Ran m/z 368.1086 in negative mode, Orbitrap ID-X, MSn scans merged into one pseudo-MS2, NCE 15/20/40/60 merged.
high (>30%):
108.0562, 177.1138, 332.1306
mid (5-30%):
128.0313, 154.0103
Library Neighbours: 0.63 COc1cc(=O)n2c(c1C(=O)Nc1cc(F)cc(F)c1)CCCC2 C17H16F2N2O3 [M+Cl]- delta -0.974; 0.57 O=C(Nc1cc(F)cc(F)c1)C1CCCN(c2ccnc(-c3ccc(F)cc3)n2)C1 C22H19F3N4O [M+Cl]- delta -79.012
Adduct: [M+Cl]-
Formula: C16H17F2N5O
Fragments: 332.1306 C16H16F2N5O-, 177.1138 C9H13N4-, 128.0313 C6H4F2N-, 108.0562 C5H6N3-
Smiles: Cc1ccc(N2CCN(C(=O)Nc3cc(F)cc(F)c3)CC2)nn1
